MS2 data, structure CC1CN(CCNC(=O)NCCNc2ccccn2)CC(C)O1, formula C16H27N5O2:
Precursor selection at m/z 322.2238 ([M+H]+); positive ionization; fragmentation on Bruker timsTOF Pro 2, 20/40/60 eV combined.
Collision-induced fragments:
High: 185.1295 [C9H17N2O2+] 164.0827 [C8H10N3O+] 138.1033 [C7H12N3+] 121.0766 [C7H9N2+] | Mid: 322.2244 [C16H28N5O2+] 167.1184 [C9H15N2O+] 159.1502 [C8H19N2O+] 142.1231 [C8H16NO+] 127.0871 [C6H11N2O+] 94.0655 [C6H8N+] 78.0340 [C5H4N+] | Low: 207.1252 [C10H15N4O+] 119.0606 [C7H7N2+] 95.0605 [C5H7N2+] 84.0812 [C5H10N+] 80.0498 [C5H6N+] 71.0606 [C3H7N2+] 70.0287 [C3H4NO+]
